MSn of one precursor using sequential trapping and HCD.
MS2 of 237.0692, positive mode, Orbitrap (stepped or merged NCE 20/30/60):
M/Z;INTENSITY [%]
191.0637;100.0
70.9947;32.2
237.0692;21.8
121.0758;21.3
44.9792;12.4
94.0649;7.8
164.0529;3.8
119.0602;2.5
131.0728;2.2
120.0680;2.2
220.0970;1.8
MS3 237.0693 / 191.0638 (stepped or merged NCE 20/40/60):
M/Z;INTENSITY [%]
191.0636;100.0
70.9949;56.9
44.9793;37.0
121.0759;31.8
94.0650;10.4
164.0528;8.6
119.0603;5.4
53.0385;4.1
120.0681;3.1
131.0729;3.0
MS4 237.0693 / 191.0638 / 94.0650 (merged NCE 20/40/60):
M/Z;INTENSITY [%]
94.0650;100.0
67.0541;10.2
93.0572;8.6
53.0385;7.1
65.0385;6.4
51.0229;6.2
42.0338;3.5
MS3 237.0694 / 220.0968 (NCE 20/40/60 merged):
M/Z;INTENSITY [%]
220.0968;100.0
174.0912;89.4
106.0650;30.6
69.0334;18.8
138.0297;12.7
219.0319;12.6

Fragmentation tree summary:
C11H13N2O2S+, minus CH2O2 gives C10H11N2S+, minus C4H3NS gives C6H8N+
Q: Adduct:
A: [M+H]+
Q: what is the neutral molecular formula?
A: C11H12N2O2S
Q: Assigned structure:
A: Cc1ccc(C)n1-c1nc(CC(=O)O)cs1
